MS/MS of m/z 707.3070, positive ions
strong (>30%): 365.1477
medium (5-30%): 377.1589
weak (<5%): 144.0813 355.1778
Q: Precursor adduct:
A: [2M+Na]+
Q: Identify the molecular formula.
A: C19H22N2O4
Q: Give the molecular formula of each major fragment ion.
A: 365.1477 C19H22N2NaO4+
Q: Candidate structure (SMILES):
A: Cc1cccc(NC(=O)C(C)Oc2cccc(C(=O)NCCO)c2)c1
Q: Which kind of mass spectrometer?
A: Bruker timsTOF Pro 2
Q: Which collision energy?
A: 20/40/60 eV combined
Q: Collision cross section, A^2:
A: 254.7
